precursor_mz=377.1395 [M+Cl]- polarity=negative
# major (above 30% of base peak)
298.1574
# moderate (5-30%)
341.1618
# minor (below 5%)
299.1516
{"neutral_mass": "342.1692", "formula": "C18H22N4O3", "fragments": "341.1618 C18H21N4O3-; 298.1574 C17H20N3O2-", "rdbe": "10", "smiles": "Cc1nc(-c2ccc(NC(=O)C3CCCN(C(N)=O)C3)cc2)oc1C", "instrument": "Bruker timsTOF Pro 2", "collision_energy": "20 eV", "ccs": "200.3"}
